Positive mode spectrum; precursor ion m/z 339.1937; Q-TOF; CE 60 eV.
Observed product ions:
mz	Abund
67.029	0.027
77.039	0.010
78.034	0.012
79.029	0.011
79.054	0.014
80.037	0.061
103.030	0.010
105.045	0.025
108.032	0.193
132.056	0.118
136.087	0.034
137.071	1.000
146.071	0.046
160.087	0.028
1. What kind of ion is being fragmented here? [M+H]+
2. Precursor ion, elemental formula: C18H23N6O+
3. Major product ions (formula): 146.071 C8H8N3+, 137.071 C7H9N2O+, 136.087 C7H10N3+, 132.056 C7H6N3+, 80.037 C4H4N2+
4. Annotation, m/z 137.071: C7H9N2O+
5. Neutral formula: C18H22N6O
6. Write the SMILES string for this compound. CCCc1cc(C(=O)N2CCCN(c3ncccc3C#N)CC2)[nH]n1
